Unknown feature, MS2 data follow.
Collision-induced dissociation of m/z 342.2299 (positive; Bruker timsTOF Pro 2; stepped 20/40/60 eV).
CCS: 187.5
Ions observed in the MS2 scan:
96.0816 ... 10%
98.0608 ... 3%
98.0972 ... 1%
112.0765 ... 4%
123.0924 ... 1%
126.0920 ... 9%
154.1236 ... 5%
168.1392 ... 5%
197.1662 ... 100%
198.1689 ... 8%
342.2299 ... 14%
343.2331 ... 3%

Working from [M+H]+: M = 342.2299 - 1.0073 = 341.2226 Da.
Tolerance 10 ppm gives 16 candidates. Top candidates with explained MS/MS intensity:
C16H28FN5O2 -0.2 ppm, 93%
C17H32N3O2P -1.7 ppm, 93%
C19H27N5O +3.1 ppm, 93%
Fragment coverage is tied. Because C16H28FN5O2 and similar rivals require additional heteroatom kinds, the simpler C19H27N5O is chosen (+3.1 ppm; RDBE 9).
Formulas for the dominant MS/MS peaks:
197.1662 C11H21N2O+, loss of C8H7N3
168.1392 C10H18NO+, loss of C9H10N4
154.1236 C9H16NO+, loss of C10H12N4
126.0920 C7H12NO+, loss of C12H16N4
112.0765 C6H10NO+, loss of C13H18N4
96.0816 C6H10N+, loss of C13H18N4O
Structural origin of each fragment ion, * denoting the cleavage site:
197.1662 *CN1CCC(C(=O)NCC(C)C)CC1
168.1392 *CCC(CC*)C(=O)NCC(C)C
96.0816 *CN1CCC(*)CC1
The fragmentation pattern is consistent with CC(C)CNC(=O)C1CCN(Cc2nncn2-c2ccccc2)CC1, formula C19H27N5O.
